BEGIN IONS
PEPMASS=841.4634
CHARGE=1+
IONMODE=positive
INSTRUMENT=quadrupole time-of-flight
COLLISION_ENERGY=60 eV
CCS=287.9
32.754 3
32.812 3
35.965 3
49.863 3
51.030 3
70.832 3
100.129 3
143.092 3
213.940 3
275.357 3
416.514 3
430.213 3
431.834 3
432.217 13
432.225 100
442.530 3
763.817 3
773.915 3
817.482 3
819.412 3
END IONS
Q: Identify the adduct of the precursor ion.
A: [2M+Na]+
Q: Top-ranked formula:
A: C24H31N3O3
